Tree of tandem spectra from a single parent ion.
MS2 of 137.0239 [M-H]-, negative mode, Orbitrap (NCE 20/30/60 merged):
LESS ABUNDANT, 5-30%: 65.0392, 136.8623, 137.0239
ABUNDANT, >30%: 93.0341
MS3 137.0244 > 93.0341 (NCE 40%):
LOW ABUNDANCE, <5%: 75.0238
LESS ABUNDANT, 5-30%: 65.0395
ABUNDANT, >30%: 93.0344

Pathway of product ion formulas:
C7H5O3- -(CO2)-> C6H5O-
formula	C7H6O3
smiles	O=C(O)c1ccc(O)cc1
name	4-HYDROXYBENZOIC ACID
reported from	Lithospermum erythrorhizon, Olea europaea, Oryza sativa, Vitis vinifera and others
